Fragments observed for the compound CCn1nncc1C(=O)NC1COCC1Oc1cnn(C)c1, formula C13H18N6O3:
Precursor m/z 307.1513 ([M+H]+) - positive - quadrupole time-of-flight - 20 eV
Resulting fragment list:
high (over 30%): m/z 307.1523
mid (5 to 30%): m/z 167.0819,210.0880
low (up to 5%): m/z 96.0446,99.0553,111.0559,137.0720,139.0870,149.0714,155.1059,184.1084,196.1082
